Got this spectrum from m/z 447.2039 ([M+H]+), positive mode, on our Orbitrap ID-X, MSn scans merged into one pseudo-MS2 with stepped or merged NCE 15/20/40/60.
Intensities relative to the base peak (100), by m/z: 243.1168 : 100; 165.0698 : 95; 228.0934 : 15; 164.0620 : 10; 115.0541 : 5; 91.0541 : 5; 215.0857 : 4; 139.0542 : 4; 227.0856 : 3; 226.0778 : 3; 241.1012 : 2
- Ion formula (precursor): C28H26F3N2+
- Main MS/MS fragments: 243.1168 C19H15+; 165.0698 C13H9+; 164.0620 C13H8+
- Anyone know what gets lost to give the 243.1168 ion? C9H11F3N2
- So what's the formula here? C28H25F3N2
- Which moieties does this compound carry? benzene ring, imidazole, trifluoromethyl
- Predicted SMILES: Cc1nc(CC2(C(F)(F)F)CC2)cn1C(c1ccccc1)(c1ccccc1)c1ccccc1
